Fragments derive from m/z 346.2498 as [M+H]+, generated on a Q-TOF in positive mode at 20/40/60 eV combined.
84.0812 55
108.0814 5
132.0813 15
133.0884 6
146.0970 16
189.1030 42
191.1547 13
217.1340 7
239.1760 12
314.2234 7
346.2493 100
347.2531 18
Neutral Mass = 345.2416
Formula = C20H31N3O2
Fragments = 314.2234 C19H28N3O+; 239.1760 C13H23N2O2+; 217.1340 C13H17N2O+; 191.1547 C12H19N2+; 189.1030 C11H13N2O+; 146.0970 C10H12N+; 132.0813 C9H10N+; 84.0812 C5H10N+
Rdbe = 7
Smiles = COC1CCCCC1NC(=O)N1CCC(N(C)c2ccccc2)CC1
